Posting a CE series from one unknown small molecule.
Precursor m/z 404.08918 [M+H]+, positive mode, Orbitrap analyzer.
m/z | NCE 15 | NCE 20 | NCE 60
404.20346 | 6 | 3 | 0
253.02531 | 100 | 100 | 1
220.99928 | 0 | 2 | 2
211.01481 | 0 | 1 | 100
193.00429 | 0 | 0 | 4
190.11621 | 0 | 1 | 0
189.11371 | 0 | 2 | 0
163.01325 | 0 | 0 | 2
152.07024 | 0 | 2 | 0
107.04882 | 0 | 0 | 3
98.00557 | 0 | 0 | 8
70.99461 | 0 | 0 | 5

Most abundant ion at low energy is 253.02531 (C8H8F3N2O2S+); at high energy it is 211.01481 (C6H6F3N2OS+).
1. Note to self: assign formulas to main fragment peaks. 253.02531 C8H8F3N2O2S+, 211.01481 C6H6F3N2OS+
2. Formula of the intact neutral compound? C16H16F3N3O4S
3. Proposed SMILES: COC(=O)C(NC(=O)COc1ccccc1)(Nc1nc(C)cs1)C(F)(F)F
